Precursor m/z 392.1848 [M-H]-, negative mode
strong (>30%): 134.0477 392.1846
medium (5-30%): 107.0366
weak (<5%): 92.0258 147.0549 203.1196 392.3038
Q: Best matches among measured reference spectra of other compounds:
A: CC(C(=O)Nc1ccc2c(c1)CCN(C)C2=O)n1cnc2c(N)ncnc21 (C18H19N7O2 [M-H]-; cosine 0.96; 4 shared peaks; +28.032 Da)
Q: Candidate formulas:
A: C20H23N7O2 (+1.9 ppm), C19H28ClN5O2 (-2.7 ppm), C15H29FN5O4P (-5.2 ppm), C16H31ClF3NO4 (+6.9 ppm), C20H25F6N (+7.5 ppm); 75 CHNOPSFCl formulas within 10 ppm
Q: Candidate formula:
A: C20H23N7O2
Q: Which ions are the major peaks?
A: 134.0477 C5H4N5-
Q: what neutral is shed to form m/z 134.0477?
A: C15H18N2O2
Q: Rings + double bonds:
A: 13
Q: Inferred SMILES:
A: Cc1cc(C(=O)N2CCCC2)ccc1NC(=O)C(C)n1cnc2c(N)ncnc21
Q: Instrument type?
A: Bruker timsTOF Pro 2
Q: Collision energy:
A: 20/40/60 eV combined
Q: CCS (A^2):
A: 208.3
